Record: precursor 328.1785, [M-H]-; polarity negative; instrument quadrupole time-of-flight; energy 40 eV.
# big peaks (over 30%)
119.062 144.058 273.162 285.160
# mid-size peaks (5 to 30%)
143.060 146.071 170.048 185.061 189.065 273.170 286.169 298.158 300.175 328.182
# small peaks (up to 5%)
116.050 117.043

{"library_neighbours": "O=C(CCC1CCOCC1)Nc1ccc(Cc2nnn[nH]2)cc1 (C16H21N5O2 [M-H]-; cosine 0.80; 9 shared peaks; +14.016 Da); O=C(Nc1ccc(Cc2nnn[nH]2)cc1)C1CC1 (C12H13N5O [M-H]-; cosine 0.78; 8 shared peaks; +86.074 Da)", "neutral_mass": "329.1852", "candidate_formulas": "C17H23N5O2 (+1.8 ppm), C9H27N7O4S (+3.8 ppm), C12H23F4N5O (+5.8 ppm), C9H28ClN9S (-5.8 ppm), C12H29FN3O4P (-6.7 ppm); 26 CHNOPSFCl formulas within 10 ppm", "formula": "C17H23N5O2", "smiles": "CC1CCCCC1OCC(=O)Nc1ccc(Cc2nnn[nH]2)cc1"}
